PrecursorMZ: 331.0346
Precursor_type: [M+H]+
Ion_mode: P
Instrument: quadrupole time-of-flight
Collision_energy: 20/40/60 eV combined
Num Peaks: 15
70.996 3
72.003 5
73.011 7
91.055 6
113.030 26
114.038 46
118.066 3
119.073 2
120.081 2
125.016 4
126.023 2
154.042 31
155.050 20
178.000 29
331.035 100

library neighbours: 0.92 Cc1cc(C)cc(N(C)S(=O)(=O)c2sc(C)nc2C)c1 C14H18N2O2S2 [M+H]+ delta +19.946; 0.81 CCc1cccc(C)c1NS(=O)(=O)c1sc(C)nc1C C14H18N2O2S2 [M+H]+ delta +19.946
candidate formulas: C13H15ClN2O2S2 (+3.0 ppm), C12H17Cl2FO3S (+4.2 ppm), C13H10Cl2F2N4 (+6.9 ppm), C9H15Cl2F3O5 (+7.5 ppm), C13H12FO7P (-9.5 ppm); 117 CHNOPSFCl formulas within 10 ppm
formula: C13H15ClN2O2S2
precursor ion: C13H16ClN2O2S2+
diagnostic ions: 125.016 = chlorobenzyl
smiles: c1cc(C)c(Cl)cc1N(C)S(=O)(=O)c1sc(C)nc1C
